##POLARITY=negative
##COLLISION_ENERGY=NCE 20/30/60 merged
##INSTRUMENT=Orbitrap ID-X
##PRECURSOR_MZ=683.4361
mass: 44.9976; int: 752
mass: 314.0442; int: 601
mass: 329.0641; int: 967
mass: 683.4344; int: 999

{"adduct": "[M+HCOO]-", "formula": "C36H62O9", "fragments": "44.9976 CHO2-", "class": "Lipids and lipid-like molecules > Steroids and steroid derivatives", "groups": "alcohol, glycoside, steroid-type tetracycle", "smiles": "C1(OC2CCC3C(=CCC4C3(C)C(O)CC3(C)C(C(C)CCC(O)C(C)(C)O)CCC43C)C2(C)C)OC(CO)C(O)C(O)C1O", "name": "Mogroside I E1"}
